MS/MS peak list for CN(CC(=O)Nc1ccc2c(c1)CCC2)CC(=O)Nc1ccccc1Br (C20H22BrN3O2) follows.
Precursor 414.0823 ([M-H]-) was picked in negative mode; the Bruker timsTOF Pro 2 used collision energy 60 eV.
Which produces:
mzs = [78.919, 90.035, 130.069, 132.082, 169.961]
intensities = [999, 31, 28, 221, 188]
ann = ["Br-", "C6H4N-", "", "C9H10N-", "C6H5BrN-"]
Collision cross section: 195.8
